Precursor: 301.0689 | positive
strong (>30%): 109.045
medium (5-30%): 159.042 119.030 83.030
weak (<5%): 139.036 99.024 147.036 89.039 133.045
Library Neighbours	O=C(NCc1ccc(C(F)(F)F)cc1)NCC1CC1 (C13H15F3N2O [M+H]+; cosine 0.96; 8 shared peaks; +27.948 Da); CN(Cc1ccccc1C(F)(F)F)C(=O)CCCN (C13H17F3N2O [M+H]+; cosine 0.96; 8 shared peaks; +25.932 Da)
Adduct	[M+H]+
Candidate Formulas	C14H11F3O4 (+2.3 ppm), C12H8N6O4 (+3.1 ppm), C10H13FN6S2 (-3.6 ppm), C11H19Cl2FN2S (-4.6 ppm), C10H18Cl2N2O4 (-9.1 ppm); 63 CHNOPSFCl formulas within 10 ppm
Formula	C14H11F3O4
Precursor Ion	C14H12F3O4+
Smiles	O=c1cc(CO)occ1OCc1ccccc1C(F)(F)F
Instrument	Bruker timsTOF Pro 2
Collision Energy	60 eV
Ccs	160.4
